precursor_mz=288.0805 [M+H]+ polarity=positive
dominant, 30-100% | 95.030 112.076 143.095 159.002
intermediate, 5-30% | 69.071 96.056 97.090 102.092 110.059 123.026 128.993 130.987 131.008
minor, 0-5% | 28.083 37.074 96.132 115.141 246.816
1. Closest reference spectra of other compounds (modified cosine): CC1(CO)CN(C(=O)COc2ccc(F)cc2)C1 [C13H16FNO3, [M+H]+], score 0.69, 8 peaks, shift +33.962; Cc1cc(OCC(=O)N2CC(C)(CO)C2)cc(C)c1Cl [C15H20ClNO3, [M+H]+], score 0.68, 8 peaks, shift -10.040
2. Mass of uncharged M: 287.0724
3. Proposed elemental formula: C13H15ClFNO3
4. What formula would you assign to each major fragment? 159.002 C7H5ClFO+, 143.095 C7H13NO2+, 95.030 C6H4F+
5. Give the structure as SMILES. CC1(CO)CN(C(=O)COc2ccc(F)c(Cl)c2)C1
6. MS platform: Bruker timsTOF Pro 2
7. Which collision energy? 40 eV
8. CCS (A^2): 167.0
